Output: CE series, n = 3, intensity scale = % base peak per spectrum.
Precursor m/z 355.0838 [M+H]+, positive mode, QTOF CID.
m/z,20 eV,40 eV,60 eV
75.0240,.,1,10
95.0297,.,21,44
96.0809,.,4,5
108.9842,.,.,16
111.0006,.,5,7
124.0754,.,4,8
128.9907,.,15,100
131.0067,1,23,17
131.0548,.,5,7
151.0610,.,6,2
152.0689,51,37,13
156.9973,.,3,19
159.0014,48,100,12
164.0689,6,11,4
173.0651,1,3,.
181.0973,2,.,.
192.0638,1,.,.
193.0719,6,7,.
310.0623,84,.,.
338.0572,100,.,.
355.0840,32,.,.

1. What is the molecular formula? C14H15ClF4N2O2
2. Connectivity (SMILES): NC1CCC(C(F)(F)F)N(C(=O)COc2ccc(F)cc2Cl)C1
